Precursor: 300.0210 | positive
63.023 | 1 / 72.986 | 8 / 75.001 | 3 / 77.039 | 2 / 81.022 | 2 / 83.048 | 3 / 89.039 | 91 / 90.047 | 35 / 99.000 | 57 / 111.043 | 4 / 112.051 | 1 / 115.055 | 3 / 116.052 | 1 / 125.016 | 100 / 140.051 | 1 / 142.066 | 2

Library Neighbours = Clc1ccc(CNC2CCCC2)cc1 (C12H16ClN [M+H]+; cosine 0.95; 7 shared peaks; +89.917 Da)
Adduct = [M+H]+
Candidate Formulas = C11H10ClN3O3S (+2.0 ppm), C14H6ClF4N (+4.1 ppm), C9H7ClFN7S (-6.3 ppm); 61 CHNOPSFCl formulas within 10 ppm
Formula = C11H10ClN3O3S
Smiles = c1(C)cc(Cl)ccc1S(=O)(=O)Nc1ccc(O)nn1
Instrument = Bruker timsTOF Pro 2
Collision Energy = 60 eV
Ccs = 164.2
